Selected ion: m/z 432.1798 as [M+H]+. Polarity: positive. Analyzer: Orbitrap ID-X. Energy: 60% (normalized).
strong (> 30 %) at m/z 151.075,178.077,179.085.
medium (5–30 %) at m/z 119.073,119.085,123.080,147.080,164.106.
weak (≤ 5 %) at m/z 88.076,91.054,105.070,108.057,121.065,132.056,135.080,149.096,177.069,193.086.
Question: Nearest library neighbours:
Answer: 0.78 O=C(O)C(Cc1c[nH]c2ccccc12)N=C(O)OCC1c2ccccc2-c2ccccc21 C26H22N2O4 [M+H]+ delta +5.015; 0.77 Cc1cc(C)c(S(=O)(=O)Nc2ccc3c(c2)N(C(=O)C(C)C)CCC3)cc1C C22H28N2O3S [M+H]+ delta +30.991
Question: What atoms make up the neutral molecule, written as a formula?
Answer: C26H25NO5
Question: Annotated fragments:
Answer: 179.085 C14H11+; 178.077 C14H10+; 164.106 C10H14NO+; 151.075 C9H11O2+; 147.080 C10H11O+; 123.080 C8H11O+; 119.085 C9H11+; 119.073 C8H9N+
Question: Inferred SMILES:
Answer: Cc1cc(O)cc(C)c1CC(NC(=O)OCC1c2ccccc2-c2ccccc21)C(=O)O
Question: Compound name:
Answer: Fmoc-D-2,6-Dimethyltyrosine
